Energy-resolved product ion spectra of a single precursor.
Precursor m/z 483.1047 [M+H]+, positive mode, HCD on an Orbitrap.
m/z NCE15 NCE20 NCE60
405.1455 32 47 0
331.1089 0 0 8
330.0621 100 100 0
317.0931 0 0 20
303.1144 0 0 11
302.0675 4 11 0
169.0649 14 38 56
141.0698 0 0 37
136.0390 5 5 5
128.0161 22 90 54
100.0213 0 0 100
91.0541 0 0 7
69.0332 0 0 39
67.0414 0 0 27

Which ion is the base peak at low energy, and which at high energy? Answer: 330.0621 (C17H16NO2S2+) and 100.0213 (C4H6NS+), respectively.
Formula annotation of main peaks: 405.1455 C23H21N2O5+, 330.0621 C17H16NO2S2+, 302.0675 C16H16NOS2+, 169.0649 C12H9O+, 141.0698 C11H9+, 128.0161 C5H6NOS+, 100.0213 C4H6NS+, 69.0332 C4H5O+
Elemental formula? C24H22N2O5S2
Can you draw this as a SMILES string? C1(=CC(C)=Cc2ccccc2)SC(=S)N(CCCC(=O)Nc2ccc(C(=O)O)c(O)c2)C1=O
